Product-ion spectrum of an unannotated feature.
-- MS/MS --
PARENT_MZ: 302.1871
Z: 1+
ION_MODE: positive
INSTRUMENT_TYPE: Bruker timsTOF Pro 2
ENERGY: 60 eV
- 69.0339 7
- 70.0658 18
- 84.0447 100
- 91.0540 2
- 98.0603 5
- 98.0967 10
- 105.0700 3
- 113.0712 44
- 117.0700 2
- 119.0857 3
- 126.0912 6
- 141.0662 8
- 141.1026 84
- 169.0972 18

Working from [M+H]+: M = 302.1871 - 1.0073 = 301.1798 Da.
Got 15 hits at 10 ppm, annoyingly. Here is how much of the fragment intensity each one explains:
C14H24FN3O3 -1.1 ppm, 94%
C17H23N3O2 +2.6 ppm, 94%
C10H20FN9O +7.8 ppm, 86%
C14H27N3O2S -8.5 ppm, 94%
Tie-break: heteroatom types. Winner C17H23N3O2 (+2.6 ppm, RDBE 8); runner-up C14H24FN3O3 needs more element kinds.
Explaining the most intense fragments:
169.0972 C8H13N2O2+, loss of C9H11N
141.1026 C7H13N2O+, loss of C10H11NO
141.0662 C6H9N2O2+, loss of C11H15N
126.0912 C7H12NO+, loss of C10H12N2O
113.0712 C5H9N2O+, loss of C12H15NO
98.0967 C6H12N+, loss of C11H12N2O2
84.0447 C4H6NO+, loss of C13H18N2O
70.0658 C4H8N+, loss of C13H16N2O2
69.0339 C4H5O+, loss of C13H19N3O
Fragment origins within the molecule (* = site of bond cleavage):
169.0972 *CCCN1C(=O)NC(C)(C)C1=O
141.0662 *CN1C(=O)NC(C)(C)C1=O
69.0339 *C(=O)C(*)(C)C
Compound: 5,5-dimethyl-3-[3-(1,2,3,4-tetrahydroisoquinolin-2-yl)propyl]imidazolidine-2,4-dione. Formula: C17H23N3O2. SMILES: CC1(C)NC(=O)N(CCCN2CCc3ccccc3C2)C1=O.
